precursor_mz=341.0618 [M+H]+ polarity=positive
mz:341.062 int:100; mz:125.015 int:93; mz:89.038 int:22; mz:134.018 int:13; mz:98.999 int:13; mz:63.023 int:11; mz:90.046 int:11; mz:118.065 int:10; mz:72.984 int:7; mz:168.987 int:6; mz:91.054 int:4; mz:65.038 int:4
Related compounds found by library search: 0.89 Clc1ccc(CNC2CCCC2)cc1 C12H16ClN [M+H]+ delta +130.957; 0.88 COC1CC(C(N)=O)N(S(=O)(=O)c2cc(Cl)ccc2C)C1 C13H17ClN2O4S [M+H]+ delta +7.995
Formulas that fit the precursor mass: C17H13ClN4S (-1.2 ppm), C14H8N6O5 (-3.2 ppm), C8H13ClF4N4O4 (-4.8 ppm); 60 CHNOPSFCl formulas within 5 ppm
From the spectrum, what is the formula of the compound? C17H13ClN4S
Formula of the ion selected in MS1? C17H14ClN4S+
Can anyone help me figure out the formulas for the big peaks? 125.015 C7H6Cl+, 91.054 C7H7+, 90.046 C7H6+, 89.038 C7H5+
Annotation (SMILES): Cc1ccc(-c2nnc3sc(Cc4cccc(Cl)c4)nn23)cc1
Instrument: Orbitrap ID-X, MSn scans merged into one pseudo-MS2
CE: stepped or merged NCE 20/40/45/60
